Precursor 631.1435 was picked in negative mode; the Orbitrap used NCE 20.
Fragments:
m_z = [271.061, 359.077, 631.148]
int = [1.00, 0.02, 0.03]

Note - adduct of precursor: [M+Cl]-. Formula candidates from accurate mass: C27H32O15 (0.0 ppm), C15H32F4N6O12S (+1.0 ppm), C19H33FN2O18 (+4.8 ppm); 429 CHNOPSFCl formulas within 5 ppm. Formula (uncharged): C27H32O15. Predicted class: Organoheterocyclic compounds / Naphthopyrans. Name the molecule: Isorubrofusarin-6-O-|A-gentiobioside. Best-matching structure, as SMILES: COc1cc(OC2OC(COC3OC(CO)C(O)C(O)C3O)C(O)C(O)C2O)c2c(c1)cc(O)c1c(=O)cc(C)oc12. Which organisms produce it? Senna tora, Senna obtusifolia.
